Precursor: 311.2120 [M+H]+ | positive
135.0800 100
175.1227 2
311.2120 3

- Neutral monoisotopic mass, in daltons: 310.2045
- Neutral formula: C20H26N2O
- RDB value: 9
- Compound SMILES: COc1ccc(CN2CCN(c3ccccc3C)CC2)cc1C
- MS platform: Orbitrap ID-X
- CE: 20% (normalized)
